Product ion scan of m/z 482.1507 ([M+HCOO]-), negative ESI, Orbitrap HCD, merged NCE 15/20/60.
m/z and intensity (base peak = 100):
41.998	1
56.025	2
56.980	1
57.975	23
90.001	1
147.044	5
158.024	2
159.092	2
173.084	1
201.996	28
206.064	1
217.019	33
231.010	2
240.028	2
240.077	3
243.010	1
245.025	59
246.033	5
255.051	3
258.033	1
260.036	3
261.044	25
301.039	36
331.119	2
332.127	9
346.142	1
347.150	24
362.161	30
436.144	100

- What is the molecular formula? C22H23N5O3S
- The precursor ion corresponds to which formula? C23H24N5O5S-
- Fragment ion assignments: 436.144 C22H22N5O3S-; 301.039 C13H9N4O3S-; 261.044 C11H9N4O2S-; 217.019 C9H5N4OS-; 57.975 CNS-
- Suggested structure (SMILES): COc1cccc2cc(-c3nnc(SCC(=O)Nc4ccccc4C(C)C)n3N)oc12
